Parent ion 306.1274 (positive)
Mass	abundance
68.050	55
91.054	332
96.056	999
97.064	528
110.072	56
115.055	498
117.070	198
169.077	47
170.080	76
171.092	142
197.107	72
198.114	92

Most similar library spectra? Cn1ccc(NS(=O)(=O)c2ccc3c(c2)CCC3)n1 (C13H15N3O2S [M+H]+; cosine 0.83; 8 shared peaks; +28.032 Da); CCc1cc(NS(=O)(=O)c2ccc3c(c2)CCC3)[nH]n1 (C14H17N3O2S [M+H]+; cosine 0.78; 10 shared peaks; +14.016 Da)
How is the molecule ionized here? [M+H]+
Possible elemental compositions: C15H19N3O2S (+1.1 ppm), C11H22ClF2NO4 (-1.4 ppm), C13H24NO3PS (-4.4 ppm), C8H19F3N5O2P (-8.9 ppm), C13H18F3N3S (+9.1 ppm); 40 CHNOPSFCl formulas within 10 ppm
Elemental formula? C15H19N3O2S
Elemental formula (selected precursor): C15H20N3O2S+
Translate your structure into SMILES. CCCc1cc(NS(=O)(=O)c2ccc3c(c2)CCC3)n[nH]1
Instrument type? Bruker timsTOF Pro 2
CE: 60 eV
Collision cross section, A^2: 177.9
